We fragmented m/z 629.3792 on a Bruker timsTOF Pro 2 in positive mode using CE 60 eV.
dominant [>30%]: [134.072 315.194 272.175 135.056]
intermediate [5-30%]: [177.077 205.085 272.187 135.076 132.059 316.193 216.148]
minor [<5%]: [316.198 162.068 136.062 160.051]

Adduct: [2M+H]+
Formula: C16H22N6O
Precursor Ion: C32H45N12O2+
Smiles: CC1CC(C)CC(NC(=O)c2cccc(-n3nnnc3N)c2)C1
